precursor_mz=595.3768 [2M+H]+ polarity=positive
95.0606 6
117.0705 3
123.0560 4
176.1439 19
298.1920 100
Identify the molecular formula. C18H23N3O
Proposed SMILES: Cc1cc(CC(=O)N2CCCC2CCc2ccccc2)n[nH]1
Instrument: Bruker timsTOF Pro 2
Collision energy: 20/40/60 eV combined
CCS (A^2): 233.1
